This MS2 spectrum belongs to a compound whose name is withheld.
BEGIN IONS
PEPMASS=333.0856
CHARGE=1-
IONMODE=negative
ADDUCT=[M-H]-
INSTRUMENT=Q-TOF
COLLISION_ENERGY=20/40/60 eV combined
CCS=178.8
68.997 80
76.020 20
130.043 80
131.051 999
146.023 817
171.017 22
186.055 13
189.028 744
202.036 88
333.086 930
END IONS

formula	C17H13F3N2O2
smiles	O=C(NCCc1cc2ccccc2o1)c1ccc(C(F)(F)F)nc1
name	N-[2-(1-benzofuran-2-yl)ethyl]-6-(trifluoromethyl)pyridine-3-carboxamide
